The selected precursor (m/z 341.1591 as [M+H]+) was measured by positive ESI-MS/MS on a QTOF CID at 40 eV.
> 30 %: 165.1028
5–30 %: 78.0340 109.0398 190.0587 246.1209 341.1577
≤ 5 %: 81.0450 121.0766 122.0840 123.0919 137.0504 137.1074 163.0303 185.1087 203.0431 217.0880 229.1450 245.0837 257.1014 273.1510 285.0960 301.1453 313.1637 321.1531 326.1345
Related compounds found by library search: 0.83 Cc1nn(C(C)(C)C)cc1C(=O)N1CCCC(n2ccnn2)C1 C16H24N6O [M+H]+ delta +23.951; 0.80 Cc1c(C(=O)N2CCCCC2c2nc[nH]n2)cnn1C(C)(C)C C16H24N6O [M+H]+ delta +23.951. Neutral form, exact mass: 340.1511. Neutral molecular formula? C16H19F3N4O. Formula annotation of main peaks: 190.0587 C7H7F3N3+; 165.1028 C9H13N2O+; 109.0398 C5H5N2O+. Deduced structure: C(=O)(c1cc(C(C)(C)C)nn1C)N(CC(F)(F)F)c1ccccn1.
